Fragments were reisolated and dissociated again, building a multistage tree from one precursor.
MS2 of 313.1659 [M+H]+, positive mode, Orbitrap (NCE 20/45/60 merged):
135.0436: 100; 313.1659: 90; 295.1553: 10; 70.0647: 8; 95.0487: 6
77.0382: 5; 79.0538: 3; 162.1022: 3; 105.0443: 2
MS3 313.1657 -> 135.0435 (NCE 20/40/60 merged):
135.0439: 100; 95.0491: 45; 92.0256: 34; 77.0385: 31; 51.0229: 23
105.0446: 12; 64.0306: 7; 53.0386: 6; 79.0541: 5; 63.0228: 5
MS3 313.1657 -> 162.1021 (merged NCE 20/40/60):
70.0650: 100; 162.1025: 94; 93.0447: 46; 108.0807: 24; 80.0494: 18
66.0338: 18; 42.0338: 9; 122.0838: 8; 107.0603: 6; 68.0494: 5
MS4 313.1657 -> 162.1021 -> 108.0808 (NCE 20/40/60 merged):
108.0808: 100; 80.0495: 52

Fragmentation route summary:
C17H21N4O2+ -(C9H14N4)-> C8H7O2+
C17H21N4O2+ -(C8H9NO2)-> C9H12N3+ -(C2H2N2)-> C7H10N+
formula	C17H20N4O2
smiles	COc1ccccc1C(=O)NCc1nccc(N2CCCC2)n1
